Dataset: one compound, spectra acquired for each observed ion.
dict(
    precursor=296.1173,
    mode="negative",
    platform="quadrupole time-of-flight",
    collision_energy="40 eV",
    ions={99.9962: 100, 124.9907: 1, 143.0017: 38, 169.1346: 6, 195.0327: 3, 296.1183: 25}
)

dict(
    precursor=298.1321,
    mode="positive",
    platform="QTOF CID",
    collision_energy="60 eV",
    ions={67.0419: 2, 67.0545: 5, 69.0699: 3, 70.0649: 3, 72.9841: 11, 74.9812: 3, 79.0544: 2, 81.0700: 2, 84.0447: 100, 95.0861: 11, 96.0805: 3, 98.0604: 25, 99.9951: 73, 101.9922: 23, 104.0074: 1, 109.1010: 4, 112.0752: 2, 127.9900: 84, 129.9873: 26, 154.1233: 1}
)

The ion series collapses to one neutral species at 297.1246 from 296.1173 as [M-H]-, 297.1248 from 298.1321 as [M+H]+.
Q: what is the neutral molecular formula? C14H20ClN3O2
What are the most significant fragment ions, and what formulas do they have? from the [M-H]- precursor, 169.1346 C9H17N2O-, 143.0017 C5H4ClN2O-, 99.9962 C4H3ClN-
Output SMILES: CC(C)(C)C1NC(=O)CCC1NC(=O)c1cc(Cl)c[nH]1
